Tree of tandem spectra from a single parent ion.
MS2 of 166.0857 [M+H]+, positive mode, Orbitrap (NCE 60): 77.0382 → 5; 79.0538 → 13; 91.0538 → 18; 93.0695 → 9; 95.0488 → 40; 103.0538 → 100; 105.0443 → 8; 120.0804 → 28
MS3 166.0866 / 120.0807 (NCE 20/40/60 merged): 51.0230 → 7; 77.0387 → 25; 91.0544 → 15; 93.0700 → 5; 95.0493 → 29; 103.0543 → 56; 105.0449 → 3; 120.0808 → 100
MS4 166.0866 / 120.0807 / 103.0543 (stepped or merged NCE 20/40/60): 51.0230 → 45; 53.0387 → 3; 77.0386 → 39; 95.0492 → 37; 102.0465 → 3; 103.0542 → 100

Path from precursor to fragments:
C9H12NO2+, minus CH2O2 gives C8H10N+, minus H3N gives C8H7+
{"formula": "C9H11NO2", "class": "Amino acids, peptides, and analogues", "name": "L-phenylalanine", "smiles": "NC(Cc1ccccc1)C(=O)O"}
